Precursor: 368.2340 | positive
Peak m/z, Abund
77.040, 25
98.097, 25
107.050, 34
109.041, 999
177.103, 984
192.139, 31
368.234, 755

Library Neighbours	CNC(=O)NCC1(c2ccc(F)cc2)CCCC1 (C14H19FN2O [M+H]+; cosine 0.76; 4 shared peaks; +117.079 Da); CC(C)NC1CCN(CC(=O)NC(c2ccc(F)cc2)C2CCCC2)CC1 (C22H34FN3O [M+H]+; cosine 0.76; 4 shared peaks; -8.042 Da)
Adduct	[M+H]+
Formula	C22H29N3O2
Smiles	Cc1c(C(=O)N2CCC(COc3ccccc3)CC2)cnn1C1CCCC1
Instrument	Bruker timsTOF Pro 2
Collision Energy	20/40/60 eV combined
Ccs	201.3
